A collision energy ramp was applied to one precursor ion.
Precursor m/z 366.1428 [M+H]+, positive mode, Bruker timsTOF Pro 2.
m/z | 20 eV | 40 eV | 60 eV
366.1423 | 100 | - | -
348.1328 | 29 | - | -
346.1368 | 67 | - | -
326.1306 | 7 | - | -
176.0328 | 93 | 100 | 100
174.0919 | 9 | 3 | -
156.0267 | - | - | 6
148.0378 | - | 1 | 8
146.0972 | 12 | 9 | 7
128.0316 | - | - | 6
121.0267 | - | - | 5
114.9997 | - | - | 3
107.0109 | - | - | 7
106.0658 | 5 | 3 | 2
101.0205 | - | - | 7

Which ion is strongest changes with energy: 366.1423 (C18H19F3N3O2+) at the low end, 176.0328 (C7H5F3NO+) at the high end.
Question: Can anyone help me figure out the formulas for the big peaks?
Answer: 348.1328 C18H17F3N3O+; 346.1368 C18H18F2N3O2+; 176.0328 C7H5F3NO+
Question: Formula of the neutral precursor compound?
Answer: C18H18F3N3O2
Question: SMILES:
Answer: O=C(NC1CCCN(c2ccccc2)C1=O)c1cn(C)cc1C(F)(F)F
